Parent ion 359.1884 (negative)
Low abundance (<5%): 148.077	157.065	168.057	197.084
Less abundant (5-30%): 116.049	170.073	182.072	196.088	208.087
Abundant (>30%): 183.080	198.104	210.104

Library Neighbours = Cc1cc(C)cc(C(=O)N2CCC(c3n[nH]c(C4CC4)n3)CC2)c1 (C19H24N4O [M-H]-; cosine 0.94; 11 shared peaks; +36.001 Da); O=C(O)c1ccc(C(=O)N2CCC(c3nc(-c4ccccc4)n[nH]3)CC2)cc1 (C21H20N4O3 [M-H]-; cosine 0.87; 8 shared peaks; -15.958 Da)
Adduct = [M-H]-
Formula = C22H24N4O
Smiles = Cc1cc(C)cc(C(=O)N2CCC(c3nc(-c4ccccc4)n[nH]3)CC2)c1
Instrument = Bruker timsTOF Pro 2
Collision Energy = 60 eV
Ccs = 204.2
